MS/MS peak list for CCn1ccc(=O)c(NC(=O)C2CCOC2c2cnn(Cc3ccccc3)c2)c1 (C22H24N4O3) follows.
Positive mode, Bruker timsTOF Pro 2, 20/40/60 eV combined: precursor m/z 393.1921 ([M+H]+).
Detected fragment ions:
[82.0290, 3]
[91.0545, 7]
[111.0555, 3]
[137.0350, 27]
[139.0870, 27]
[165.0664, 100]
[375.1821, 5]
[393.1932, 4]
